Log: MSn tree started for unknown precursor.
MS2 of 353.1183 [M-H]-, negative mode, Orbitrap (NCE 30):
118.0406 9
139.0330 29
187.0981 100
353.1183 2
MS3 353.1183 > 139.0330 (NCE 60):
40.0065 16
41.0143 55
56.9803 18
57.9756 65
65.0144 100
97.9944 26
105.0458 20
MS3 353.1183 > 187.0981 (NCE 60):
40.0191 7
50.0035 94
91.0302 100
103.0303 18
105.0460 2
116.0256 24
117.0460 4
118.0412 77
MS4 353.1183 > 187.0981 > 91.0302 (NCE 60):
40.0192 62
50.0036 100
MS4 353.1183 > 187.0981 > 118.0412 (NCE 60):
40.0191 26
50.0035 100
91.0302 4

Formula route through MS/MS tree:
C17H17N6OS- -(C11H10N4O)-> C6H7N2S-
C17H17N6OS- -(C7H6N2OS)-> C10H11N4- -(C5H8N2)-> C5H3N2-
C17H17N6OS- -(C7H6N2OS)-> C10H11N4- -(C4H7N)-> C6H4N3-
Formula: C17H18N6OS
Smiles: N#Cc1ccc(N2CCN(C(=O)Nc3nc(C4CC4)cs3)CC2)nc1
Name: 4-(5-cyanopyridin-2-yl)-N-(4-cyclopropyl-1,3-thiazol-2-yl)piperazine-1-carboxamide
